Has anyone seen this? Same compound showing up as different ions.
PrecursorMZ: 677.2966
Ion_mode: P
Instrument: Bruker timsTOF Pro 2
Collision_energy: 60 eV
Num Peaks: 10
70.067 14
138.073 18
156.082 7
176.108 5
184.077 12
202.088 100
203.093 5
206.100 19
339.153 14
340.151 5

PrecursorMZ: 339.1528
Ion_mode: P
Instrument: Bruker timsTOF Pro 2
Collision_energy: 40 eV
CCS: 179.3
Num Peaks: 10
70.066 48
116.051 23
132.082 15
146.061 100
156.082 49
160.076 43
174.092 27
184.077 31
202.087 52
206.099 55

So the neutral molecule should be 338.1447 from 677.2966 as [2M+H]+; 338.1455 from 339.1528 as [M+H]+.
Candidate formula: C17H20F2N2O3. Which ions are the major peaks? from the [M+H]+ precursor, 206.099 C9H14F2NO2+; 160.076 C10H10NO+; 156.082 C8H11FNO+; 146.061 C6H9FNO2+; 70.066 C4H8N+. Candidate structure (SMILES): O=C1Cc2cc(CCCC(=O)N3CCC(OC(F)F)C3)ccc2N1.
